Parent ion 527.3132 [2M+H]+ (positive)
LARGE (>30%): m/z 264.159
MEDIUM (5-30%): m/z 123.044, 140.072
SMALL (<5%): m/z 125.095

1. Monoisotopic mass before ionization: 263.1521
2. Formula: C15H21NO3
3. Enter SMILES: O=C(CC1CCCCC1)NCc1cc(O)cc(O)c1
4. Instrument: Bruker timsTOF Pro 2
5. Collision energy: 20/40/60 eV combined
6. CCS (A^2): 231.2
